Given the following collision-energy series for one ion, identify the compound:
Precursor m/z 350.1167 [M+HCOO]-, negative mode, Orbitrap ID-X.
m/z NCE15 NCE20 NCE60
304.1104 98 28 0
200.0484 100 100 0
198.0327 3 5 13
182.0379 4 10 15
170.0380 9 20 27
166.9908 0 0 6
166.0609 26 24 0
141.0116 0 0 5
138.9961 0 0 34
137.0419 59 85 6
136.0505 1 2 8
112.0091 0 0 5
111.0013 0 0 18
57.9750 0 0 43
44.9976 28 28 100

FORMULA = C15H19N3O2S
SMILES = CNC(=O)Cn1c(CO)cnc1SCc1ccccc1C
